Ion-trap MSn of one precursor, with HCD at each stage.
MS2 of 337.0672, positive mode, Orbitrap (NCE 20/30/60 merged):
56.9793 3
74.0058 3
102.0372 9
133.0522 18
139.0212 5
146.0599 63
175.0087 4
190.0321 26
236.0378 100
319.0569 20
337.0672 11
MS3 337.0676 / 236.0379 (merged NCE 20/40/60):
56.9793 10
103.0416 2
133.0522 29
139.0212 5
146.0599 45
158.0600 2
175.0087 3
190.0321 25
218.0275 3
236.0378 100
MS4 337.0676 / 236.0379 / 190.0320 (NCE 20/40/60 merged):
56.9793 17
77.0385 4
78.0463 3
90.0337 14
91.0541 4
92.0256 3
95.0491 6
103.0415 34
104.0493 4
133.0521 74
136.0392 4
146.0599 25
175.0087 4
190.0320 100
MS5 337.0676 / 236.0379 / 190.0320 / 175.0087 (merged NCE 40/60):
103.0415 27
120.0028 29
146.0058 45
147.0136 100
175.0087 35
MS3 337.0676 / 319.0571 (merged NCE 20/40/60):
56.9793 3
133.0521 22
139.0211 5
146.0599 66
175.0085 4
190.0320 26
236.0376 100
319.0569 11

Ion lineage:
C15H17N2O3S2+, minus H2O gives C15H15N2O2S2+
1. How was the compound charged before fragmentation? [M+H]+
2. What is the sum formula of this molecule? C15H16N2O3S2
3. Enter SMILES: [O-][S+]1CCN(C(=O)c2csc(-c3ccc(OC)cc3)n2)CC1
